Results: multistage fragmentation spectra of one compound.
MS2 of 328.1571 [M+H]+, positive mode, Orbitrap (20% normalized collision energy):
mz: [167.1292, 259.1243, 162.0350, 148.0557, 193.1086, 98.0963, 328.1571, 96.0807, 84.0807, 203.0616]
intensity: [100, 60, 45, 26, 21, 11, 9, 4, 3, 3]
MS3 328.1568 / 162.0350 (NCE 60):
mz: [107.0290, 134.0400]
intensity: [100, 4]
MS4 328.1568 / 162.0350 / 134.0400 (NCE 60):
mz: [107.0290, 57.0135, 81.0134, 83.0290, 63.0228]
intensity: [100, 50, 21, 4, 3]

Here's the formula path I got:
C17H19FN5O+, minus C8H14N4 gives C9H5FNO+, minus CO gives C8H5FN+
formula	C17H18FN5O
smiles	O=C(c1cc2cc(F)ccc2[nH]1)N1CCCC(Cn2ccnn2)C1
